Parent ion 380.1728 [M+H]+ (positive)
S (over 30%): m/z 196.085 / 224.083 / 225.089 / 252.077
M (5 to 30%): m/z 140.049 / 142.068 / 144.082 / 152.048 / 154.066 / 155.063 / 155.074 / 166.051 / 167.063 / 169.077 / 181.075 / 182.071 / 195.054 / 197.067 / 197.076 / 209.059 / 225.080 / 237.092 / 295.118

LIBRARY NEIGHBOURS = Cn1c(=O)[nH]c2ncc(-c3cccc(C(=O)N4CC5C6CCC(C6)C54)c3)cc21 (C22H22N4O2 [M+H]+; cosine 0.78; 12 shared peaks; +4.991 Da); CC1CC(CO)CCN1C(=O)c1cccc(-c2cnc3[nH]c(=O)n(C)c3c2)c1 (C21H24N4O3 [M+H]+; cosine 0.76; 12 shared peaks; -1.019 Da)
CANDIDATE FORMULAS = C20H21N5O3 (+2.9 ppm), C15H21F4N5O2 (+6.3 ppm), C17H22F5N3O (-7.3 ppm), C12H28ClF2N5O2S (+9.2 ppm); 76 CHNOPSFCl formulas within 10 ppm
FORMULA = C20H21N5O3
PRECURSOR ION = C20H22N5O3+
FRAGMENTS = 252.077 C14H10N3O2+, 224.083 C13H10N3O+, 154.066 C11H8N+, 142.068 C10H8N+, 140.049 C10H6N+
NAME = 3-ethyl-4-(3-{1-methyl-2-oxo-1H,2H,3H-imidazo[4,5-b]pyridin-6-yl}benzoyl)piperazin-2-one
SMILES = CCC1C(=O)NCCN1C(=O)c1cccc(-c2cnc3[nH]c(=O)n(C)c3c2)c1
INSTRUMENT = Bruker timsTOF Pro 2
COLLISION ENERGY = 60 eV
CCS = 217.2
